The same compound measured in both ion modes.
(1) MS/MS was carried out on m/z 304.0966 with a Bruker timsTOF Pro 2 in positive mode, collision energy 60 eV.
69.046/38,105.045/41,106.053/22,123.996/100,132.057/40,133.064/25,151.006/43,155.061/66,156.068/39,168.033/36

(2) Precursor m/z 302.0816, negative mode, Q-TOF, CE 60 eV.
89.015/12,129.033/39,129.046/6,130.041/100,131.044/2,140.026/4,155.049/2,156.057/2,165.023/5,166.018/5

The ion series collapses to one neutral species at 303.0893 from 304.0966 as [M+H]+, 303.0889 from 302.0816 as [M-H]-.
Q: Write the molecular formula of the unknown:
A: C14H14ClN5O
Q: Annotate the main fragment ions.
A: from the [M+H]+ precursor, 168.033 C7H7ClN3+, 151.006 C7H4ClN2+, 123.996 C6H3ClN+, 105.045 C6H5N2+, 69.046 C3H5N2+
Q: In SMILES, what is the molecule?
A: Cc1nc(NC2CC(O)C2n2cccn2)c(Cl)cc1C#N
